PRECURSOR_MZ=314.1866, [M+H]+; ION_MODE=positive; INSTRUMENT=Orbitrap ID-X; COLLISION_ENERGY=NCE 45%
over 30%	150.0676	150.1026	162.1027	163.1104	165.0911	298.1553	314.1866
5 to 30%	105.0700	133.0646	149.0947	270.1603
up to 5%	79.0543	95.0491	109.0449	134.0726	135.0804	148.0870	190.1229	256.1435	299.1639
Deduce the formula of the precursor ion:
C18H24N3O2+
For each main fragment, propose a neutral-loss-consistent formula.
298.1553 C17H20N3O2+, 270.1603 C16H20N3O+, 165.0911 C10H13O2+, 163.1104 C9H13N3+, 162.1027 C9H12N3+, 150.1026 C8H12N3+, 150.0676 C9H10O2+, 149.0947 C8H11N3+
Fragment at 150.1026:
C8H12N3+
Molecular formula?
C18H23N3O2
Proposed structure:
COc1ccc(CCNc2nc(C)nc3c2CCC3)cc1OC
